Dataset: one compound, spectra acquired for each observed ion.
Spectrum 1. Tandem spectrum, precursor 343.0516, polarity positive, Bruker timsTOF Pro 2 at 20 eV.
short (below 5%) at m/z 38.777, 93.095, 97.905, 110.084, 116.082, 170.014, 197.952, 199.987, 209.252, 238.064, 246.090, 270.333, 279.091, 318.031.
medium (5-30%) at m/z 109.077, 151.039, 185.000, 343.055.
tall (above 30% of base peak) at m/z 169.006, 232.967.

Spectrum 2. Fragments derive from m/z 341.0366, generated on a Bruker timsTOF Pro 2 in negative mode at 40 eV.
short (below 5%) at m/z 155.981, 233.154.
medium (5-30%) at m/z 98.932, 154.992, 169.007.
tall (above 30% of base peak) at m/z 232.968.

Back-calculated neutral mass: 342.0443 from 343.0516 as [M+H]+, 342.0439 from 341.0366 as [M-H]-.
Formula: C14H15ClN2O4S
Fragments: from the [M-H]- precursor, 232.968 C8H6ClO4S-, 169.007 C8H6ClO2-, 154.992 C5H3N2O2S-
Smiles: CC1(C)CC1(C#N)NS(=O)(=O)c1cc2c(cc1Cl)OCCO2
